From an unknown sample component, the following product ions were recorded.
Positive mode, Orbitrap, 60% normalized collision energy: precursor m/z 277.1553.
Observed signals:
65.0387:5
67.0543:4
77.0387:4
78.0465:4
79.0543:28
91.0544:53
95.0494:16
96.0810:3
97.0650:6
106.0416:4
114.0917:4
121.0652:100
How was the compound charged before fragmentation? [M+H]+. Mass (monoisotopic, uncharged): 276.1474. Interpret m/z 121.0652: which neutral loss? C7H12N2O2. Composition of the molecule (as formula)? C15H20N2O3. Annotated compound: 1-[(3-methoxyphenyl)methyl]-3-{7-oxabicyclo[2.2.1]heptan-2-yl}urea. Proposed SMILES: COc1cccc(CNC(=O)NC2CC3CCC2O3)c1.
